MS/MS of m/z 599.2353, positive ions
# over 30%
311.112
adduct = [2M+Na]+
formula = C14H16N4O3
instrument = Bruker timsTOF Pro 2
collision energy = 40 eV
ccs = 263.1
